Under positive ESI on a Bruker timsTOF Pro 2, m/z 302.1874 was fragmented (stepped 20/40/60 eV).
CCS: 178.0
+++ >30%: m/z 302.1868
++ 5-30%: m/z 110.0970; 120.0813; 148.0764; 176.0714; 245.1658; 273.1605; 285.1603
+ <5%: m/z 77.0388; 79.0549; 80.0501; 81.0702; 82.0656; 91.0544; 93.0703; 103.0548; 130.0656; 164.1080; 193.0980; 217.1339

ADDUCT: [M+H]+
FORMULA: C17H23N3O2
SMILES: O=C(NC1CCNC12CCC2)c1cc(=O)[nH]c2c1CCCC2
